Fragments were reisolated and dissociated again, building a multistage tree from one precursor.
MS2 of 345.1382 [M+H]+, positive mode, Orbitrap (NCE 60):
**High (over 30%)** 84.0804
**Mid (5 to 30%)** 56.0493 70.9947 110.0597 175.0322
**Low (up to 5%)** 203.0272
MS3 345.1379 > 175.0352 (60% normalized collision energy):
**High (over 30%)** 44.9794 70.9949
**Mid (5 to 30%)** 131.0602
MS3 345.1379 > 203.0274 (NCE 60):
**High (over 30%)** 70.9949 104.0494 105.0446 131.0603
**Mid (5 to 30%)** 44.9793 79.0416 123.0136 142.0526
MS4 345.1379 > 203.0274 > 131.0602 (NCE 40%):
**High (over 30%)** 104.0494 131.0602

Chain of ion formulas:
C17H21N4O2S+ -(C7H14N2O)-> C10H7N2OS+ -(C2OS)-> C8H7N2+
Based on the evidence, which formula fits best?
C17H20N4O2S
What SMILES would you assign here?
CNC(=O)C1CCCCN1C(=O)Cc1csc(-c2cccnc2)n1
